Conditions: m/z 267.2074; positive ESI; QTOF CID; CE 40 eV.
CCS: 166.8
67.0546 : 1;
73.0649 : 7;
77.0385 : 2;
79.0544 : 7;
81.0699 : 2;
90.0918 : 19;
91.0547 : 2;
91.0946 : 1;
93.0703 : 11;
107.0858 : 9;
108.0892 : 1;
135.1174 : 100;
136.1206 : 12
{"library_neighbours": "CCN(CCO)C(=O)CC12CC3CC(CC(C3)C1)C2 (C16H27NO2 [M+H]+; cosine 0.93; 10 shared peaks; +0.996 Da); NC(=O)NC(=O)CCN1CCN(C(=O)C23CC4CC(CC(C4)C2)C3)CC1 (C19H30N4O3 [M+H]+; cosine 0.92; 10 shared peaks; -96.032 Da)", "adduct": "[M+H]+", "formula": "C15H26N2O2", "groups": "alcohol; urea", "smiles": "C12CC3CC(C1)CC(NC(=O)NC(C)(C)CO)(C3)C2", "name": "1-(adamantan-1-yl)-3-(1-hydroxy-2-methylpropan-2-yl)urea"}
